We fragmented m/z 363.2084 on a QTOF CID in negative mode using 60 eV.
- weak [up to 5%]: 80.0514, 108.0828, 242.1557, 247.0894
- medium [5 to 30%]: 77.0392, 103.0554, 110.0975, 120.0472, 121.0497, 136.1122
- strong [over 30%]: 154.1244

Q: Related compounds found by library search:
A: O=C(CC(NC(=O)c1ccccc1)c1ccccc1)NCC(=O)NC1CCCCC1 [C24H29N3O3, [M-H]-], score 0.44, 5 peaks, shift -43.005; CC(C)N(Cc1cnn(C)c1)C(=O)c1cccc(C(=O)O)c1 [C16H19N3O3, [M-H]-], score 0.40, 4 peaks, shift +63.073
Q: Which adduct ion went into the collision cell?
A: [M-H]-
Q: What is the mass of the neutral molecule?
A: 364.2151
Q: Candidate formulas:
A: C23H28N2O2 (+1.6 ppm), C13H26F2N8O2 (+2.7 ppm), C18H29ClN6 (+4.0 ppm), C16H25FN8O (+5.9 ppm); 35 CHNOPSFCl formulas within 10 ppm
Q: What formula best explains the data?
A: C23H28N2O2
Q: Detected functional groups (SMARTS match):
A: amide; benzene ring
Q: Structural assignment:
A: O=C(CC(NC(=O)c1ccccc1)c1ccccc1)NC1CCCCCC1
